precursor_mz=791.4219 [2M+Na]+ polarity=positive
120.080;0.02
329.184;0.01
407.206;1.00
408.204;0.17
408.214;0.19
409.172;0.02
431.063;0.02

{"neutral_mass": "384.2161", "formula": "C21H28N4O3", "fragments": "407.206 C21H28N4NaO3+", "groups": "amide; methoxy; benzene ring; piperidine; pyrazole", "smiles": "COCCn1nc(C)c(NC(=O)C2CCCN(C(=O)c3ccccc3)C2)c1C", "name": "1-benzoyl-N-[1-(2-methoxyethyl)-3,5-dimethyl-1H-pyrazol-4-yl]piperidine-3-carboxamide", "instrument": "Bruker timsTOF Pro 2", "collision_energy": "60 eV", "ccs": "271.3"}
